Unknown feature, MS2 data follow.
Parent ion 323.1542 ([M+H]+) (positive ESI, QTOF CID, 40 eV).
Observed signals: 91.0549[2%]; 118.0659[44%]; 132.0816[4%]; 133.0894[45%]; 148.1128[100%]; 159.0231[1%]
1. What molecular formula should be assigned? C15H22N4O2S
2. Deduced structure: Cc1nc(S(=O)(=O)NC(C)c2ccccc2N(C)C)cn1C
